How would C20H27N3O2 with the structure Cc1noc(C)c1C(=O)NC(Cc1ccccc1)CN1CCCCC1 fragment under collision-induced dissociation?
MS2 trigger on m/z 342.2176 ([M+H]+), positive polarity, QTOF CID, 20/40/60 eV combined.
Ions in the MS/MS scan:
- +++ [30-100%]: 342.218 257.129
- ++ [5-30%]: 117.071 91.055 123.056 124.041 81.046 82.030 115.055
- + [0-5%]: 86.097 202.160 141.066
